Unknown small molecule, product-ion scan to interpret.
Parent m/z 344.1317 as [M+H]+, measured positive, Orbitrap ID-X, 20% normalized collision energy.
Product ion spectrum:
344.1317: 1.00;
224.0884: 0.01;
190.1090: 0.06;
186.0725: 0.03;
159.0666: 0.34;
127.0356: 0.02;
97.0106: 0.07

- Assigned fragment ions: 190.1090 C9H12N5+, 159.0666 C8H7N4+
- Fragment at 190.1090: C9H12N5+
- The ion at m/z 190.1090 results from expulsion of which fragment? C8H4F2O
- Assigned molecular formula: C17H15F2N5O
- Double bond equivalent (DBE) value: 12
- Annotation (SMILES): CN(C(=O)Cc1ccc(F)cc1F)C1CN(c2nccnc2C#N)C1
